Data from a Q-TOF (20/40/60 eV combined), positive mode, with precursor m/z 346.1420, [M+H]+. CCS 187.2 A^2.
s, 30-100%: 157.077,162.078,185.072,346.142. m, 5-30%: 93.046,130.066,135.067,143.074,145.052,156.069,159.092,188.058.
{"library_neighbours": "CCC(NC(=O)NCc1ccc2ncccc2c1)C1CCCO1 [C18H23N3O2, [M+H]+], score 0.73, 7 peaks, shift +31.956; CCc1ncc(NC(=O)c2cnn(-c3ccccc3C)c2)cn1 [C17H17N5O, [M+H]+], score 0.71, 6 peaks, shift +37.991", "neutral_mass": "345.1338", "candidate_formulas": "C18H15N7O (+2.7 ppm), C14H20F5NO3 (-4.7 ppm), C11H22ClF2N5O3 (-9.3 ppm); 61 CHNOPSFCl formulas within 10 ppm", "formula": "C18H15N7O", "fragments": "185.072 C11H9N2O+, 162.078 C7H8N5+, 157.077 C10H9N2+", "smiles": "O=C(NCc1ccnc2ccccc12)Nc1cccnc1-n1cncn1"}
